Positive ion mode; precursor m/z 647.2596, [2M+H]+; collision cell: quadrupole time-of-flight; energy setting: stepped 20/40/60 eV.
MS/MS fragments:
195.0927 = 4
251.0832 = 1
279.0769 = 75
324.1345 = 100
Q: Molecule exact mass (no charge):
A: 323.1270
Q: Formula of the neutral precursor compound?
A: C18H17N3O3
Q: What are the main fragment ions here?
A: 324.1345 C18H18N3O3+; 279.0769 C16H11N2O3+; 195.0927 C13H11N2+
Q: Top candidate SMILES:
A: CCNC(=O)c1cccc(NC(=O)c2cc3nc(C)ccc3o2)c1
